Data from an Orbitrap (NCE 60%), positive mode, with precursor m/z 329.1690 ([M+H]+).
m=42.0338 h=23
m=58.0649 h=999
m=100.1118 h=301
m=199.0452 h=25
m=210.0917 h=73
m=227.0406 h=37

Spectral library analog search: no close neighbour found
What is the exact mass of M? 328.1609
Give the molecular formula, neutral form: C19H24N2OS
Fragment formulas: 227.0406 C13H9NOS+; 210.0917 C14H12NO+; 100.1118 C6H14N+; 58.0649 C3H8N+
Class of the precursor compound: Phenothiazines
Top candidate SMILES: c1c(OC)ccc2c1N(CC(C)CN(C)C)c1ccccc1S2
Name: Levomepromazine
